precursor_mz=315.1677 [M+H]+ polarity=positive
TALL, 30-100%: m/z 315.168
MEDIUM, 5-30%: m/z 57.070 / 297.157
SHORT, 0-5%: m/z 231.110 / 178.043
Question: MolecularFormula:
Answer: C16H21F3N2O
Question: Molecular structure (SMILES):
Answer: CC(C)(C)C(=O)Nc1cc(C(F)(F)F)ccc1N1CCCC1
Question: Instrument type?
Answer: Orbitrap ID-X
Question: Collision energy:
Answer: 20% (normalized)
